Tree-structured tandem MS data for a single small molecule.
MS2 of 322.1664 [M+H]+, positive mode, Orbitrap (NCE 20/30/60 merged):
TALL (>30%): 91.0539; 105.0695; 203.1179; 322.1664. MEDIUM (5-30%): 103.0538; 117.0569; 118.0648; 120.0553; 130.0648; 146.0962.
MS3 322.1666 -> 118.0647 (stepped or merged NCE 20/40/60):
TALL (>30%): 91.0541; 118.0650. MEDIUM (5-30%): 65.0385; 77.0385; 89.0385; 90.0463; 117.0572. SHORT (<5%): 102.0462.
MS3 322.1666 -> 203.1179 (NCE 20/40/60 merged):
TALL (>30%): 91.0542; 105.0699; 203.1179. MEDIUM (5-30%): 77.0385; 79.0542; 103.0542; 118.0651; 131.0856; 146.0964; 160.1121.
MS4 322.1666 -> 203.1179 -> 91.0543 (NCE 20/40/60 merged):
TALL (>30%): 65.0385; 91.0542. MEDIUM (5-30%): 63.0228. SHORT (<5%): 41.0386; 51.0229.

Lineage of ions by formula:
C18H20N5O+ -(C10H12N4O)-> C8H8N+
C18H20N5O+ -(C6H5N3)-> C12H15N2O+ -(C5H8N2O)-> C7H7+
What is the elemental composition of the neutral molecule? C18H19N5O. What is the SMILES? CCC(Cc1ccccc1)=NNC(=O)Cn1nc2ccccc2n1.
